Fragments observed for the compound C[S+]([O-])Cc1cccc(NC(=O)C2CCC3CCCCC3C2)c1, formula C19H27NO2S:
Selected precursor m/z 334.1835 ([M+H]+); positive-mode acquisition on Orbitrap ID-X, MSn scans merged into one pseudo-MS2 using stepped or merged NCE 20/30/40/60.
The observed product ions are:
over 30%:
81.070	135.117	270.185
5 to 30%:
67.054	79.054	91.054	93.070	95.085	106.065	108.081	134.060	334.183
